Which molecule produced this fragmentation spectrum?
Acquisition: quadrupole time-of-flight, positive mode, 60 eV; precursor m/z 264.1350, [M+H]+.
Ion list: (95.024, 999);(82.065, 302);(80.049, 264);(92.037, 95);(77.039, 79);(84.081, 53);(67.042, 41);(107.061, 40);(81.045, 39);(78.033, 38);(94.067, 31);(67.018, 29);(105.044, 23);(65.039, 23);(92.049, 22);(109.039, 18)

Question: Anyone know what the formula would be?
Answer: C13H17N3O3
Question: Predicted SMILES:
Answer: O=C(O)C1CCN(C(=O)c2ccnn2C2CC2)CC1
